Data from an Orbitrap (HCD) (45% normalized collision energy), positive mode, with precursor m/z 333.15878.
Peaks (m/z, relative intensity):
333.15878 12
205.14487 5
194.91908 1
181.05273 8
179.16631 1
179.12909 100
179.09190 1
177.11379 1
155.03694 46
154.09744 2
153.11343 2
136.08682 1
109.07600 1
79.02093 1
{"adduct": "[M+H]+", "neutral_mass": "332.1516", "formula": "C16H21ClN6", "rdbe": "9", "smiles": "Cc1cc(N(C)C)nc(N2CCN(c3ccc(Cl)cn3)CC2)n1"}
